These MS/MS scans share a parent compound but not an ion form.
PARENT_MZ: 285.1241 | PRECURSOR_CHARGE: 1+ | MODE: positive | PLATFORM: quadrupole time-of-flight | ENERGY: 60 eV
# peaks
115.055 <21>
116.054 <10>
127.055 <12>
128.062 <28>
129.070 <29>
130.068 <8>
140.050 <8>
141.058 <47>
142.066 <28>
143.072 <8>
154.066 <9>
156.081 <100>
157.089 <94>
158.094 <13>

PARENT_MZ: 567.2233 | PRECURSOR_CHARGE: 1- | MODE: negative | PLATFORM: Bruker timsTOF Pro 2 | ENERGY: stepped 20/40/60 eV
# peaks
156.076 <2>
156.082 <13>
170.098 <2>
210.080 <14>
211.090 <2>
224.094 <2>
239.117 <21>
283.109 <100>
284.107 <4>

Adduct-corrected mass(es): 284.1168 from 285.1241 as [M+H]+; 284.1153 from 567.2233 as [2M-H]-.
What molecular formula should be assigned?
C16H16N2O3
Fragment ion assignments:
from the [M+H]+ precursor, 157.089 C11H11N+; 156.081 C11H10N+; 142.066 C10H8N+; 141.058 C10H7N+; 127.055 C10H7+
Connectivity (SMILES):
OC(=O)C1(NC(=O)c2cc3ccc(C)cc3nc2C)CC1
